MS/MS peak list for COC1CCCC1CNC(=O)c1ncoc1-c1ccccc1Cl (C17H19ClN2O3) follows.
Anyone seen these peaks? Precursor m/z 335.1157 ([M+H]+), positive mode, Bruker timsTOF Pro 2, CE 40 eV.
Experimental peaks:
206.0012  100, 178.0064  28, 150.0114  29, 138.9954  6, 81.0702  8, 79.0549  2
CCS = 171.5
